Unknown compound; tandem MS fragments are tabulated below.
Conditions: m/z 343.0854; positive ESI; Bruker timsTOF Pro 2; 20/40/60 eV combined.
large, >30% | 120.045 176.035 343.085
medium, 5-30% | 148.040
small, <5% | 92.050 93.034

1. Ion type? [M+H]+
2. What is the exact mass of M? 342.0771
3. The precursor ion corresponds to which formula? C18H16ClN2O3+
4. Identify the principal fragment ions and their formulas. 176.035 C9H6NO3+, 148.040 C8H6NO2+, 120.045 C7H6NO+
5. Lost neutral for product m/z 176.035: C9H10ClN
6. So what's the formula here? C18H15ClN2O3
7. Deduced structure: Cn1c(=O)oc2c(C(=O)N3CCc4c(Cl)cccc4C3)cccc21
